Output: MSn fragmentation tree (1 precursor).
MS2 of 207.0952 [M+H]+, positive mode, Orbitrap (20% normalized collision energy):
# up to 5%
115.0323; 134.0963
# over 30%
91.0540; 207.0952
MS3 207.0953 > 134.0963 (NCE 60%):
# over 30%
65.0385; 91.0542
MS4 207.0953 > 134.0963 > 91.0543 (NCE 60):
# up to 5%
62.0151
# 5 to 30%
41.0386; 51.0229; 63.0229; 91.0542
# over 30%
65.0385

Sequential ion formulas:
C11H15N2S+ -(C2H3NS)-> C9H12N+ -(C2H5N)-> C7H7+
Chemical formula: C11H14N2S. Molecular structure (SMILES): c1cccc(CN2CCN=C2SC)c1.
